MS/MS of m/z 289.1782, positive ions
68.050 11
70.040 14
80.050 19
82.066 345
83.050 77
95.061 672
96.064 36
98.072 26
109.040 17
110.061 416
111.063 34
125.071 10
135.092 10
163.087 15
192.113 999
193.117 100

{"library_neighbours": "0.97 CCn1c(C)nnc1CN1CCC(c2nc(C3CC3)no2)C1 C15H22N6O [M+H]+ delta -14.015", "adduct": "[M+H]+", "neutral_mass": "288.1699", "formula": "C14H20N6O", "fragments": "192.113 C10H14N3O+; 95.061 C5H7N2+; 82.066 C5H8N+", "smiles": "CCn1ncnc1CN1CCC(c2nc(C3CC3)no2)C1", "instrument": "Bruker timsTOF Pro 2", "collision_energy": "40 eV", "ccs": "166.5"}
